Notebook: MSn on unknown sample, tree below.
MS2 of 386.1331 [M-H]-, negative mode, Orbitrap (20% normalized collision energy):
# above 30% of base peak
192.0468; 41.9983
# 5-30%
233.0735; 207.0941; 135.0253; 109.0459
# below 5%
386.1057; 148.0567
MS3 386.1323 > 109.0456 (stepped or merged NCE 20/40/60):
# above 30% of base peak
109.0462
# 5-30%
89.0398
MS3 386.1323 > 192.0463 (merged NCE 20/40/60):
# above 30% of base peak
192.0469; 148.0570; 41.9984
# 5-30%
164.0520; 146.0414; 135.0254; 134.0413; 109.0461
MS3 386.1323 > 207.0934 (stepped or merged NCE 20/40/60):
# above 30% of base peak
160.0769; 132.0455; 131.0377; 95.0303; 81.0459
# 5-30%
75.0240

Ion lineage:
C20H18F2N3O3- -(C13H12FN3O3)-> C7H6F-
C20H18F2N3O3- -(C10H11FN2O)-> C10H7FNO2-
C20H18F2N3O3- -(C9H6FNO2)-> C11H12FN2O-
Question: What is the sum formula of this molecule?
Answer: C20H19F2N3O3
Question: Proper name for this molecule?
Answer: 2-(3-fluorophenyl)-N-{2-[2-(2-fluorophenyl)-3-oxopiperazin-1-yl]-2-oxoethyl}acetamide
Question: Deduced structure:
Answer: O=C(Cc1cccc(F)c1)NCC(=O)N1CCNC(=O)C1c1ccccc1F
